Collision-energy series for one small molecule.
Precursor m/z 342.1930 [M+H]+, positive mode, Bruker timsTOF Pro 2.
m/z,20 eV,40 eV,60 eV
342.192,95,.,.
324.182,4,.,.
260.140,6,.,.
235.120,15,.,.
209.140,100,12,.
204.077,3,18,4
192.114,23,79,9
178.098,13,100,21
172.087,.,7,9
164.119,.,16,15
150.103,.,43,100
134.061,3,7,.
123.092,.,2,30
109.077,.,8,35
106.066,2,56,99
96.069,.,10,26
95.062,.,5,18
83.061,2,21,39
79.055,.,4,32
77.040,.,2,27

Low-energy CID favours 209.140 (C10H17N4O+), whereas high-energy CID favours 150.103 (C8H12N3+).
1. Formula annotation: C18H23N5O2
2. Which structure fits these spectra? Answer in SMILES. CN1C(=O)CCC(NC(=O)c2[nH]ccc2C2CC2)C1c1nccn1C
